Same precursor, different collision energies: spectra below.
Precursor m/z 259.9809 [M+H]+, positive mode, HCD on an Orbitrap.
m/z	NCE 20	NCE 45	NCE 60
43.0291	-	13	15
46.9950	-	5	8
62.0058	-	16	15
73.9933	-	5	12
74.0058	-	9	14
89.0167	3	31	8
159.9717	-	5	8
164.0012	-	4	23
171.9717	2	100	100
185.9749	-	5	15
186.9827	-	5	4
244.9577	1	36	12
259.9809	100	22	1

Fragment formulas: 244.9577 C8H5Cl2N3S+. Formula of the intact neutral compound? C9H7Cl2N3S. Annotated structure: CSc1n[nH]c(-c2ccc(Cl)cc2Cl)n1.
